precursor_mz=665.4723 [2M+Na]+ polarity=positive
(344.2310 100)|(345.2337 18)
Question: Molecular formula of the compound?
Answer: C18H31N3O2
Question: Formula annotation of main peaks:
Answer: 344.2310 C18H31N3NaO2+
Question: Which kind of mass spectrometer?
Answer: Bruker timsTOF Pro 2
Question: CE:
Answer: 20/40/60 eV combined
Question: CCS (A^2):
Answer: 267.3
